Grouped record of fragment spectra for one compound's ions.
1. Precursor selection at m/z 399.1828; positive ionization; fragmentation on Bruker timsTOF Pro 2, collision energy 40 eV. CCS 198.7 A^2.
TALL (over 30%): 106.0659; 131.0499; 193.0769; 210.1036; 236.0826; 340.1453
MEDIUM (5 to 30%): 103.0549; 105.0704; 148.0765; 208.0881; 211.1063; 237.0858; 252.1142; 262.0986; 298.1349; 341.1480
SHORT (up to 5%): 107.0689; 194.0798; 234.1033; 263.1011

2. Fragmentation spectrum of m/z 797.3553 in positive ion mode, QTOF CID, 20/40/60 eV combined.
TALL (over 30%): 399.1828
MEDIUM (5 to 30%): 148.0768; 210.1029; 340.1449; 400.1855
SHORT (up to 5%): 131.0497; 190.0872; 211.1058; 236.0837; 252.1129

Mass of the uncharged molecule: 398.1755 from 399.1828 as [M+H]+; 398.1740 from 797.3553 as [2M+H]+.
What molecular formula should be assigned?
C24H22N4O2
Fragment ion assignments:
from the [2M+H]+ precursor, 399.1828 C24H23N4O2+, 340.1449 C22H18N3O+, 210.1029 C13H12N3+, 148.0768 C9H10NO+
SMILES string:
CC(=O)NC(CC(=O)Nc1cccc(-c2nc3ccccc3[nH]2)c1)c1ccccc1
Name:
N-[3-(1H-1,3-benzodiazol-2-yl)phenyl]-3-acetamido-3-phenylpropanamide
